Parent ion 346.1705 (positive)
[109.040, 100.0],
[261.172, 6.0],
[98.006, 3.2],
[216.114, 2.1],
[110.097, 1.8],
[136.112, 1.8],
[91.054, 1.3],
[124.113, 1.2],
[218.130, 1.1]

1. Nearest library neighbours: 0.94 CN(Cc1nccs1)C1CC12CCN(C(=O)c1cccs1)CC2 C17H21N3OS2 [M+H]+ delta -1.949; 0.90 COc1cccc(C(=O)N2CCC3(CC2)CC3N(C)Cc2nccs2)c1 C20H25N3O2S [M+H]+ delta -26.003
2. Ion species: [M+H]+
3. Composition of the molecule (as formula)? C17H23N5OS
4. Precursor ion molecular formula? C17H24N5OS+
5. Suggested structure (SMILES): CN(Cc1nccs1)C1CC12CCN(C(=O)c1cnn(C)c1)CC2
6. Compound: N-methyl-6-(1-methyl-1H-pyrazole-4-carbonyl)-N-[(1,3-thiazol-2-yl)methyl]-6-azaspiro[2.5]octan-1-amine
7. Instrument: Bruker timsTOF Pro 2
8. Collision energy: 40 eV
9. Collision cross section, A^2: 177.7
